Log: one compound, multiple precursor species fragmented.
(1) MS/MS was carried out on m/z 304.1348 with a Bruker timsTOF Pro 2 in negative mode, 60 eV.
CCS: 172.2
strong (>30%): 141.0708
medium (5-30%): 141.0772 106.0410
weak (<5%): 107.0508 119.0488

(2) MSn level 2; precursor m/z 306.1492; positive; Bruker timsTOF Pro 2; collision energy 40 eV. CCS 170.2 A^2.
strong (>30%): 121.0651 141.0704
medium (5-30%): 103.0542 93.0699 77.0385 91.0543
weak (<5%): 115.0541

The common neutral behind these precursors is 305.1421 from 304.1348 as [M-H]-, 305.1419 from 306.1492 as [M+H]+.
Q: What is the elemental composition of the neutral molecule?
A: C20H19NO2
Q: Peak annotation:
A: from the [M-H]- precursor, 141.0708 C11H9-; 107.0508 C7H7O-; 106.0410 C7H6O-
Q: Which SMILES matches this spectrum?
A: O=C(Cc1cccc2ccccc12)NCCc1ccc(O)cc1
Q: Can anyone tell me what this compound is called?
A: N-[2-(4-hydroxyphenyl)ethyl]-2-(naphthalen-1-yl)acetamide
